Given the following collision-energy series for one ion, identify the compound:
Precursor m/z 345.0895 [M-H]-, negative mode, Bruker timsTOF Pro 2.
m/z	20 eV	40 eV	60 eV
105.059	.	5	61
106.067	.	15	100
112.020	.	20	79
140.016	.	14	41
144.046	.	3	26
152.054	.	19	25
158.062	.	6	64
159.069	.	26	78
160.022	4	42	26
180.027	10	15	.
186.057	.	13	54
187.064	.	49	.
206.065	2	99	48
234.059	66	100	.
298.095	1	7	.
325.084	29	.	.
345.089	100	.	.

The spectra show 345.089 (C15H16F3N2O2S-) as the strongest signal at low energy, with 106.067 (C7H8N-) taking its place at high energy.
1. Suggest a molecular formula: C15H17F3N2O2S
2. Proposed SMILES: CSCc1cccc(NC(=O)C2CC(=O)N(CC(F)(F)F)C2)c1
